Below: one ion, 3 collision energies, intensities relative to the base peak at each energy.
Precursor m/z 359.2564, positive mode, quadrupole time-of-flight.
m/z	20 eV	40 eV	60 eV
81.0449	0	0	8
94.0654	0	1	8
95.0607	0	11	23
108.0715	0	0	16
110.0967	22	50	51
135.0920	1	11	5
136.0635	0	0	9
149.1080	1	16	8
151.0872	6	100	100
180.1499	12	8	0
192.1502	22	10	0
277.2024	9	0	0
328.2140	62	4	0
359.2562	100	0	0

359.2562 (C19H31N6O+) is most intense at low collision energy but is overtaken by 151.0872 (C8H11N2O+) at high collision energy.
ADDUCT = [M+H]+
FRAGMENTS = 328.2140 C18H26N5O+; 192.1502 C11H18N3+; 180.1499 C10H18N3+; 151.0872 C8H11N2O+; 149.1080 C9H13N2+; 135.0920 C8H11N2+; 110.0967 C7H12N+; 95.0607 C5H7N2+
FORMULA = C19H30N6O
SMILES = CC(C)c1cc(C(=O)NCC2CCCN(C)C2c2ccnn2C)n(C)n1
